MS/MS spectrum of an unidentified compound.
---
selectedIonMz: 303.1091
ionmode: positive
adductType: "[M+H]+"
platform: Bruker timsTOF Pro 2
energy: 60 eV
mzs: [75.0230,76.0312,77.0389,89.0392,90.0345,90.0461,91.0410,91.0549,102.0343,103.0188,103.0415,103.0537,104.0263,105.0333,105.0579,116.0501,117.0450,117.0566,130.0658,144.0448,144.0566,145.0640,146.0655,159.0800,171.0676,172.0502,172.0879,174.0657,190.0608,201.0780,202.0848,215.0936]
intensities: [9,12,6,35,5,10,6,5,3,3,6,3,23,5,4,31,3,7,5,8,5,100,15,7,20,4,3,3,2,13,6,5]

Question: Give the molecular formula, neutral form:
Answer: C14H14N4O4
Question: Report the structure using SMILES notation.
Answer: O=C(O)C1CN(C(=O)c2ccc(-n3ccnn3)cc2)CCO1
